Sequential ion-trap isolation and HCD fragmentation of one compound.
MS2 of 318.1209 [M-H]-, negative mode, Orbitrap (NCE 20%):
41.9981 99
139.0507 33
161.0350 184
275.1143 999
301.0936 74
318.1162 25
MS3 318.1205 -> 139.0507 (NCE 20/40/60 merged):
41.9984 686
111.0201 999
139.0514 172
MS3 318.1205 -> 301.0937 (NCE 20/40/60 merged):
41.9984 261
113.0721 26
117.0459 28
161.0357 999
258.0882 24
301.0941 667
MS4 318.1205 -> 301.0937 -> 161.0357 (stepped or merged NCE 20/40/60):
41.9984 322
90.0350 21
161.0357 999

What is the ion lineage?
C14H16N5O4- -(C8H9N3O2)-> C6H7N2O2-
C14H16N5O4- -(H3N)-> C14H13N4O4- -(C6H8N2O2)-> C8H5N2O2-
Which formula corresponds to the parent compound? C14H17N5O4
Proposed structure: NC(=O)NC(=O)c1cccc(NC(=O)CN2CCCNC2=O)c1
